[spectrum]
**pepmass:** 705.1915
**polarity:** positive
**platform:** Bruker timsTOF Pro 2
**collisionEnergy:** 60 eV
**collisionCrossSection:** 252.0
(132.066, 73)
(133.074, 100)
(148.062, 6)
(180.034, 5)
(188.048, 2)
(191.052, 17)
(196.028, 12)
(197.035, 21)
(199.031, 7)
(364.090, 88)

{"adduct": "[2M+Na]+", "formula": "C15H17F2N3O2S", "smiles": "O=S(=O)(c1cn(C(C)C)cn1)N1CCCc2cc(F)cc(F)c21"}
